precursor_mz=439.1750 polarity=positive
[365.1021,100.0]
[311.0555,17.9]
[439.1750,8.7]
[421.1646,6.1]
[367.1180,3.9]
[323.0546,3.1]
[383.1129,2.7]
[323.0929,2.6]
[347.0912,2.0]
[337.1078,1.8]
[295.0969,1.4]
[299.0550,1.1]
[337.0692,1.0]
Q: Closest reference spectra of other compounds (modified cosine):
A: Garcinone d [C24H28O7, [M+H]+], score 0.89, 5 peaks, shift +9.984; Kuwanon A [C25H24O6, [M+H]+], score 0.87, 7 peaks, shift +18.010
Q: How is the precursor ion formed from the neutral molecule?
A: [M+H]+
Q: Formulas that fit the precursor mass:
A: C25H26O7 (-0.3 ppm), C14H28F2N2O11 (+3.7 ppm), C15H33ClFN2O7P (-4.7 ppm); 104 CHNOPSFCl formulas within 5 ppm
Q: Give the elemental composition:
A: C25H26O7
Q: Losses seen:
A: H2O (water) to 421.1646
Q: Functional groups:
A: phenol, alcohol, benzene ring, prenyl
Q: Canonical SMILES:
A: c1(O)cc(O)c(CC(O)C(=C)C)c2oc(-c3ccc(O)cc3O)c(CC=C(C)C)c(=O)c12
Q: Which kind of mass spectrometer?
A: Orbitrap ID-X
Q: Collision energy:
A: 30% (normalized)
